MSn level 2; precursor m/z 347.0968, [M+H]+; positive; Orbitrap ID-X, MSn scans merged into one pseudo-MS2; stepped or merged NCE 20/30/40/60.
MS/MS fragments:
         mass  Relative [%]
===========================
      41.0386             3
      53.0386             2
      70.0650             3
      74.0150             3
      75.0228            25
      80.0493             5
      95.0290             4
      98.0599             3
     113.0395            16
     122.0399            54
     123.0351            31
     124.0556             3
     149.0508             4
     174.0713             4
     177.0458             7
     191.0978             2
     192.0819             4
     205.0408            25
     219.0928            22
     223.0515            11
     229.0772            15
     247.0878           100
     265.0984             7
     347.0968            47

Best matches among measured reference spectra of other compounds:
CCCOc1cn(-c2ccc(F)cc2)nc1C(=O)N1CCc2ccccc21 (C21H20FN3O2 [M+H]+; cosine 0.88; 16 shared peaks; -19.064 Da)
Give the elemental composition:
C16H15FN4O2S
Ring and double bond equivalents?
11
Top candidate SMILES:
O(CCC)c1cn(-c2ccc(F)cc2)nc1C(=O)Nc1nccs1
